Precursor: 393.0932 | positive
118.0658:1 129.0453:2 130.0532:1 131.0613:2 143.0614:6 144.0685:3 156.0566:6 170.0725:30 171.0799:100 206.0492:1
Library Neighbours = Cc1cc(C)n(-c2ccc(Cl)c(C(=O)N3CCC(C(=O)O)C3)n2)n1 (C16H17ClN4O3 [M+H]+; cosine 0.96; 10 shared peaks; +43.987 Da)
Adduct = [M+H]+
Candidate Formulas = C18H15ClF2N4O2 (+1.9 ppm), C17H15F2N4O3P (+2.4 ppm), C11H17F4N4O5P (-3.4 ppm), C12H22FO11P (-6.3 ppm); 195 CHNOPSFCl formulas within 10 ppm
Formula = C18H15ClF2N4O2
Rdbe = 12
Smiles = COc1cc(F)c(NC(=O)c2nc(-n3nc(C)cc3C)ccc2Cl)cc1F
Name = 3-chloro-N-(2,5-difluoro-4-methoxyphenyl)-6-(3,5-dimethyl-1H-pyrazol-1-yl)pyridine-2-carboxamide
Instrument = Bruker timsTOF Pro 2
Collision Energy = 60 eV
Ccs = 189.9
